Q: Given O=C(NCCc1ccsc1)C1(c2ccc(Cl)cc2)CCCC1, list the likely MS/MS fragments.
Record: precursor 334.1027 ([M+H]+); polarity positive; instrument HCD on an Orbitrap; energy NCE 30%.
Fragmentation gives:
Ion m/z	Height
67.0538	3
111.0259	8
125.0149	8
179.0621	100
